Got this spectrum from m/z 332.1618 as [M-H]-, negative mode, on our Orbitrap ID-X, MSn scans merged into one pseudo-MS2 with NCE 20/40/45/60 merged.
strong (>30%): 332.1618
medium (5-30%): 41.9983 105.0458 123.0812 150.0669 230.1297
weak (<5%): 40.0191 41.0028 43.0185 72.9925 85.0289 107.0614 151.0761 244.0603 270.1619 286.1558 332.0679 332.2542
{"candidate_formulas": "C17H23N3O4 (+0.7 ppm), C13H27F3NO3P (+3.0 ppm), C12H24ClN7O2 (+3.2 ppm), C18H19N7 (-3.4 ppm); 18 CHNOPSFCl formulas within 5 ppm", "formula": "C17H23N3O4", "groups": "carboxylic acid, amide, piperidine, imidazole", "smiles": "O=C(O)C1CCC(C2CCN(C(=O)c3cnc4n3CCC4)CC2)O1"}
